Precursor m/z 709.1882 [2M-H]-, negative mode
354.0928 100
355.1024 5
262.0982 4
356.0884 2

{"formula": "C18H17N3O3S", "instrument": "Bruker timsTOF Pro 2", "collision_energy": "40 eV", "ccs": "261.2"}
